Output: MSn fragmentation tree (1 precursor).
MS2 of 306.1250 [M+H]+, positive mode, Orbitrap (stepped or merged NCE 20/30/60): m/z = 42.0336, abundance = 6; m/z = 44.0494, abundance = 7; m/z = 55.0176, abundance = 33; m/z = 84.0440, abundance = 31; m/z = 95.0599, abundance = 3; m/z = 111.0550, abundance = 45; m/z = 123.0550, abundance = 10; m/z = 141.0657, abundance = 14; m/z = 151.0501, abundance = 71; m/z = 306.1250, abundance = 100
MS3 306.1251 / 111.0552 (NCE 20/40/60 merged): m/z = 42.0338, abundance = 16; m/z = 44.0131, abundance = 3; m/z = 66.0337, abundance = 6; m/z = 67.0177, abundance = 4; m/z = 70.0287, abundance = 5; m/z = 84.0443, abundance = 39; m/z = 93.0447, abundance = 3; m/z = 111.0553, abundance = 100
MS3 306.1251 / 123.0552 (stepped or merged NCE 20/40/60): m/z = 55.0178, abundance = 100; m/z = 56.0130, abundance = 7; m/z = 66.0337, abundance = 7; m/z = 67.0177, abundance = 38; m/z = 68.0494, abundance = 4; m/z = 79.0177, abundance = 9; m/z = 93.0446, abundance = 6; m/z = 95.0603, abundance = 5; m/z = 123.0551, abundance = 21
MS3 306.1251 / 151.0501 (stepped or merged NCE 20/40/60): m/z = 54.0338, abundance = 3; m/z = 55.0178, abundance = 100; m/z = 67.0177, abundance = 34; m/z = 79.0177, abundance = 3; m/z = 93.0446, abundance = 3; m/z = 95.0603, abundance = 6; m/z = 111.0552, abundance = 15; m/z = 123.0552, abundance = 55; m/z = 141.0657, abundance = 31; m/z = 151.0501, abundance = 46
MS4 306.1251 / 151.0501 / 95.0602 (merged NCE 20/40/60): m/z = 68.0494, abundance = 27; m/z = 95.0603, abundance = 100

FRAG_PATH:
C15H17FN3O3+, minus C10H10FNO2 gives C5H7N2O+
C15H17FN3O3+, minus C9H10FNO2 gives C6H7N2O+
C15H17FN3O3+, minus C8H10FNO gives C7H7N2O2+, minus C2O2 gives C5H7N2+
Formula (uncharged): C15H16FN3O3. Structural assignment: O=c1cc(C)ncn1CC(=O)NCCOc1ccc(F)cc1.
